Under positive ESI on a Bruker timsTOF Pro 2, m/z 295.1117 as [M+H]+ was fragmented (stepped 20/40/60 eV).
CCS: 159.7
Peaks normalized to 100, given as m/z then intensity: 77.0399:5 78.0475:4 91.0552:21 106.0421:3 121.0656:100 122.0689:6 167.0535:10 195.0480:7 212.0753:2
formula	C14H18N2O3S
smiles	C=CCNC(=O)NC(=O)CSCc1cccc(OC)c1
